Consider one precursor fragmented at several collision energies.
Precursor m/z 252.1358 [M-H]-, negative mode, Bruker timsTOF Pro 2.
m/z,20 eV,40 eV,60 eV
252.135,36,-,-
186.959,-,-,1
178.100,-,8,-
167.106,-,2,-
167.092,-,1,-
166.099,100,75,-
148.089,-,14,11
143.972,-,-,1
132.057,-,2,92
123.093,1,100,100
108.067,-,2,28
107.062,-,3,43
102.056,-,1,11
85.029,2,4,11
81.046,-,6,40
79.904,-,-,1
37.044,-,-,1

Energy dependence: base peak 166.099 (C8H12N3O-) at low CE -> 123.093 (C7H11N2-) at high CE.
{"fragments": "166.099 C8H12N3O-; 148.089 C8H10N3-; 132.057 C7H6N3-; 123.093 C7H11N2-; 107.062 C6H7N2-; 102.056 C4H8NO2-; 85.029 C4H5O2-", "formula": "C12H19N3O3", "smiles": "CC(CNC(=O)c1cc(C(C)(C)C)n[nH]1)C(=O)O", "name": "3-[(3-tert-butyl-1H-pyrazol-5-yl)formamido]-2-methylpropanoic acid"}
